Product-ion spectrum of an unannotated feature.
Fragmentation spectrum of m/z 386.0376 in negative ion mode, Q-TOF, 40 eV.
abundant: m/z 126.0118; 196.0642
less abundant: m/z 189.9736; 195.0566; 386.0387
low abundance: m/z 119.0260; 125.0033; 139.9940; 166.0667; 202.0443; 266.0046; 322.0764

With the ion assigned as [M-H]-, the free molecule has mass 386.0376 + 1.0073 = 387.0449.
Elemental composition C18H14ClN3O3S (+1.1 ppm, RDBE 13), picked from 190 formulas within 10 ppm.
Main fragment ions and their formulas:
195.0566 C12H7N2O-, loss of C6H6ClNO2S
189.9736 C6H5ClNO2S-, loss of C12H8N2O
126.0118 C6H5ClN-, loss of C12H8N2O3S
119.0260 C6H3N2O-, loss of C12H10ClNO2S
Fragment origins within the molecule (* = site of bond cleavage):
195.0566 *c1cccc(C(=O)Nc2cccnc2)c1
189.9736 *S(=O)(=O)Nc1cccc(Cl)c1
126.0118 *Nc1cccc(Cl)c1
119.0260 *C(=O)Nc1cccnc1
In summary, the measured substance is c1cncc(NC(=O)c2cccc(S(=O)(=O)Nc3cccc(Cl)c3)c2)c1, of composition C18H14ClN3O3S.
